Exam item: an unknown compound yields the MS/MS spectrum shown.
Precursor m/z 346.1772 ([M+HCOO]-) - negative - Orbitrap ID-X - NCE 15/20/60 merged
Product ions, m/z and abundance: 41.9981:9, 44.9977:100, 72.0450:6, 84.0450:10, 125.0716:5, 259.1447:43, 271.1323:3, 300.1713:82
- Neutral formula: C17H23N3O2
- Which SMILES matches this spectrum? CCc1onc(C)c1NC(=O)NC(C)c1cc(C)cc(C)c1
